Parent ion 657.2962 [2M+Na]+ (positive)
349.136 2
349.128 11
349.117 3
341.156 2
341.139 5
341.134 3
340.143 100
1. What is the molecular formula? C17H20FN3O2
2. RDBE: 9
3. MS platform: Bruker timsTOF Pro 2
4. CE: 20/40/60 eV combined
5. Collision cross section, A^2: 259.7
